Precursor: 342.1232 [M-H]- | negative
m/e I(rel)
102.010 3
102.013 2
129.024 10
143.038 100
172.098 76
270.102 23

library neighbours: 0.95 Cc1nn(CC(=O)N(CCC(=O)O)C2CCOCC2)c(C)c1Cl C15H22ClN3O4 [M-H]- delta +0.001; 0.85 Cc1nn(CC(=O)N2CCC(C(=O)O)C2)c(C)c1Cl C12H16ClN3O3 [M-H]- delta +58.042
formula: C15H22ClN3O4
smiles: Cc1nn(CC(=O)N(CCC(=O)O)CC2CCCO2)c(C)c1Cl
name: 3-[2-(4-chloro-3,5-dimethyl-1H-pyrazol-1-yl)-N-[(oxolan-2-yl)methyl]acetamido]propanoic acid
instrument: Bruker timsTOF Pro 2
collision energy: 40 eV
ccs: 182.9
